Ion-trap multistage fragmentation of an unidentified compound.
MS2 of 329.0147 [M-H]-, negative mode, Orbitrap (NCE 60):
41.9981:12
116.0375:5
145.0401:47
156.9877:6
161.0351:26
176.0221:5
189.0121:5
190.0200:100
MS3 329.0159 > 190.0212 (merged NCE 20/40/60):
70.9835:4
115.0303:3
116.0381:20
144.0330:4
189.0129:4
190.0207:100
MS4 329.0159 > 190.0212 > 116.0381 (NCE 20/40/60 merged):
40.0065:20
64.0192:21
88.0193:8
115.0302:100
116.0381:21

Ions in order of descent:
C16H10ClN2O2S- -(C7H4ClO)-> C9H6N2OS- -(C2H2OS)-> C7H4N2-
- Assigned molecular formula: C16H11ClN2O2S
- Suggested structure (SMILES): O=C(CSc1nc(=O)c2ccccc2[nH]1)c1ccc(Cl)cc1
